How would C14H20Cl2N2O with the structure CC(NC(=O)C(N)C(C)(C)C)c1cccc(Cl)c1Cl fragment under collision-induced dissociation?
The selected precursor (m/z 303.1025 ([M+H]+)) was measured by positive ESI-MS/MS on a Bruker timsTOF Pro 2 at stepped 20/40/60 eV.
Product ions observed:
# m/z	abundance	Annotation
69.071	0.025	C5H9+
86.098	1.000	C5H12N+
101.040	0.061	C8H5+
102.047	0.093	C8H6+
131.119	0.023	C6H15N2O+
137.016	0.123	C8H6Cl+
172.992	0.416	C8H7Cl2+
190.019	0.172	C8H10Cl2N+
303.104	0.135	C14H21Cl2N2O+
Ion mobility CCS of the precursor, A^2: 172.2
